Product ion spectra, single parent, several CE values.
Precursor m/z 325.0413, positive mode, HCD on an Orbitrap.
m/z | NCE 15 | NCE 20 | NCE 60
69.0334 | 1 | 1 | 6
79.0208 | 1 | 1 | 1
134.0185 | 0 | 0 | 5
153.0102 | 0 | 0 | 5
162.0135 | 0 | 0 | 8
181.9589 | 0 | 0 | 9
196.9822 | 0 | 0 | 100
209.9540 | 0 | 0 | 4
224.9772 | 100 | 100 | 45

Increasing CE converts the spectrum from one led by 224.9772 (C10H6ClO2S+) to one led by 196.9822 (C9H6ClOS+).
{"adduct": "[M+H]+", "formula": "C14H13ClN2O3S", "class": "1-benzothiophenes", "smiles": "COc1ccc2c(Cl)c(C(=O)NNC(=O)C3CC3)sc2c1", "name": "3-chloro-N'-(cyclopropylcarbonyl)-6-methoxy-1-benzothiophene-2-carbohydrazide"}
